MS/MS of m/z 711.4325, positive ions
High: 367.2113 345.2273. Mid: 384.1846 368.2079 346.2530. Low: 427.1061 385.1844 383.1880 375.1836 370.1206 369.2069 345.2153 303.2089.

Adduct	[2M+Na]+
Formula	C19H28N4O2
Precursor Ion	C38H56N8NaO4+
Rdbe	8
Instrument	Bruker timsTOF Pro 2
Collision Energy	20 eV
Ccs	261.2
